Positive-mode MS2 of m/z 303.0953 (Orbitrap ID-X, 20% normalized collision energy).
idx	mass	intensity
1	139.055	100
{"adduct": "[M+H]+", "formula": "C16H15FN2OS", "precursor_ion": "C16H16FN2OS+", "fragments": "139.055 C8H8FO+", "smiles": "COc1ccc(CSc2nc3ccccc3n2C)cc1F"}
